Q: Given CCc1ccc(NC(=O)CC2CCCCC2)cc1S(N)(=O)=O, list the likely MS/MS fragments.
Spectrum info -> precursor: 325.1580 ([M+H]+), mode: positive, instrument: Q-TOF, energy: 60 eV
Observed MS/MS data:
# >30%
103.0544, 120.0812
# 5-30%
77.0387, 91.0546, 93.0576, 94.0656, 118.0654, 119.0733
